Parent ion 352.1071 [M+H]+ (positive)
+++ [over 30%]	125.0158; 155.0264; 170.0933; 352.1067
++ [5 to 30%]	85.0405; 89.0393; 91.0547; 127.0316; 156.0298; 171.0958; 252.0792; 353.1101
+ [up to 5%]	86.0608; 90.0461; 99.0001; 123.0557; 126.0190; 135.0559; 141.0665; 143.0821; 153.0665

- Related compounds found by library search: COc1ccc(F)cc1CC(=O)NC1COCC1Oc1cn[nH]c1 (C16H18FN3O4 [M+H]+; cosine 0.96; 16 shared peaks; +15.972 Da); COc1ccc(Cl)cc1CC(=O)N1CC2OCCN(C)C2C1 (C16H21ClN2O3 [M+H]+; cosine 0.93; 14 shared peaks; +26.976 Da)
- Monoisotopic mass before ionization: 351.0986
- Suggest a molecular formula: C16H18ClN3O4
- Compound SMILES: COc1cccc(Cl)c1CC(=O)NC1COCC1Oc1cn[nH]c1
- Which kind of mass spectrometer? Bruker timsTOF Pro 2
- Energy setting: stepped 20/40/60 eV
